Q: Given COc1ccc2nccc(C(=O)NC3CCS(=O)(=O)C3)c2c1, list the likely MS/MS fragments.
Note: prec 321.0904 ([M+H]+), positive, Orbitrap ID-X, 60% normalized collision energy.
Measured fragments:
BIG PEAKS (> 30 %): 201.1024 [C12H13N2O+]. MID-SIZE PEAKS (5–30 %): 174.0915 / 159.0679 [C10H9NO+] / 203.0817 [C11H11N2O2+] / 185.0711 [C11H9N2O+] / 158.0601 [C10H8NO+] / 229.0975 [C13H13N2O2+]. SMALL PEAKS (≤ 5 %): 173.0837 / 186.0550 [C11H8NO2+] / 321.0905 [C15H17N2O4S+] / 160.0759 [C10H10NO+] / 104.0491 / 177.0212.
